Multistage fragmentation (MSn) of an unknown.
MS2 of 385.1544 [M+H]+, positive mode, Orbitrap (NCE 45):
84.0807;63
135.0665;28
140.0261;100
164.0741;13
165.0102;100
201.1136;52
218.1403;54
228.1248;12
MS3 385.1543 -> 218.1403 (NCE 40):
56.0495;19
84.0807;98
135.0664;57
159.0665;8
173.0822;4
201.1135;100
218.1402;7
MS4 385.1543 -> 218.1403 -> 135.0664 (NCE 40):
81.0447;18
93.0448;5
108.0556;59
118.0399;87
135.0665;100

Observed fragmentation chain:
C19H22ClN6O+ -(C8H6ClNO)-> C11H16N5+ -(C5H9N)-> C6H7N4+
State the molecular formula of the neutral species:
C19H21ClN6O
What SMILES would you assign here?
O=C(CNc1cccc(Cl)c1)NC1CCCN(c2ncnc3[nH]ccc23)C1
What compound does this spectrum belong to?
BTK IN-1
